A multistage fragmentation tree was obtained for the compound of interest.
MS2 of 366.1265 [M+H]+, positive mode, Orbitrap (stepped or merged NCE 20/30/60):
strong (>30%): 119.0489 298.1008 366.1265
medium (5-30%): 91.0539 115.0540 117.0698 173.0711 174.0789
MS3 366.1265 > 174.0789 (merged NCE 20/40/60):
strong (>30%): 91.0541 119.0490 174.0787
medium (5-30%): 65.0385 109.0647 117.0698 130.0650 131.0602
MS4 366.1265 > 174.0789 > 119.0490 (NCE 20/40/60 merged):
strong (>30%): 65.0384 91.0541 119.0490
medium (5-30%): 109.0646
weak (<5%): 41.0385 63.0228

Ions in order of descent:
C20H20N3O2S+ -(C10H10NOS)-> C10H10N2O+
Question: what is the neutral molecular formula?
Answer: C20H19N3O2S
Question: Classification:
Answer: Benzenoids > Benzene and substituted derivatives > Anilides
Question: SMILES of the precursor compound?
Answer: Cc1ccccc1-c1nnc(CSc2ccc(NC(=O)C3CC3)cc2)o1
Question: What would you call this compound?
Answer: N-[4-({[5-(2-METHYLPHENYL)-1,3,4-OXADIAZOL-2-YL]METHYL}SULFANYL)PHENYL]CYCLOPROPANECARBOXAMIDE
